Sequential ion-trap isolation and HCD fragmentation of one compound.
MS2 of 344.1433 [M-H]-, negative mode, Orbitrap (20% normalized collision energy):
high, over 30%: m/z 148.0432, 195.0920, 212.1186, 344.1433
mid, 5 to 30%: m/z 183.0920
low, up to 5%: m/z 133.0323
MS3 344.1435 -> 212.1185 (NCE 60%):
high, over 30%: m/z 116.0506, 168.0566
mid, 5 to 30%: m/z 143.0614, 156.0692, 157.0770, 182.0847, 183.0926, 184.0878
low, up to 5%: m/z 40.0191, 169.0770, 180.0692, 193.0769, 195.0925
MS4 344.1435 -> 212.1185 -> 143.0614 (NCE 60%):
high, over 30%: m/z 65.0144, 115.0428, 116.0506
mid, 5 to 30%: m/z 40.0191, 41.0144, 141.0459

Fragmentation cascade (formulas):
C18H22N3O2S- -(C5H8O2S)-> C13H14N3- -(C4H7N)-> C9H7N2-
Question: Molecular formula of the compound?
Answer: C18H23N3O2S
Question: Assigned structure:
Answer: O=S(=O)(CCC1CC1)N1CCCC1c1ncc(-c2ccccc2)[nH]1
